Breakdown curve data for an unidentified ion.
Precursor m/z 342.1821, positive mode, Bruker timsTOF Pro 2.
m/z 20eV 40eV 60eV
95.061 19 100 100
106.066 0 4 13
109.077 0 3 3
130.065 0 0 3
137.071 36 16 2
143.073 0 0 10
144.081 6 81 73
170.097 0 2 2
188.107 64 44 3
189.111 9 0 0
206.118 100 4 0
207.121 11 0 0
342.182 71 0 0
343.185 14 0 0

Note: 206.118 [C12H16NO2+] is the top peak at low CE, replaced by 95.061 [C5H7N2+] once the energy is high.
ADDUCT	[M+H]+
FRAGMENTS	206.118 C12H16NO2+; 188.107 C12H14NO+; 144.081 C10H10N+; 143.073 C10H9N+; 137.071 C7H9N2O+; 106.066 C7H8N+; 95.061 C5H7N2+
FORMULA	C19H23N3O3
SMILES	C(=O)(O)CCC1Cc2ccccc2N(C(=O)CCc2cnn(C)c2)C1
